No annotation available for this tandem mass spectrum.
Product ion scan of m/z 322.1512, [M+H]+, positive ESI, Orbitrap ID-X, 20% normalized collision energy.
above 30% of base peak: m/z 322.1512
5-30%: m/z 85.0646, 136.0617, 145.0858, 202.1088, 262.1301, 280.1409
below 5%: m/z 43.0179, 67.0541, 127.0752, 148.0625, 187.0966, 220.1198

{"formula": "C14H19N5O4", "groups": "ester, imidazole, pyrimidine", "smiles": "CC(=O)OCC(CCn1cnc2cnc(N)nc21)COC(C)=O", "name": "famciclovir"}
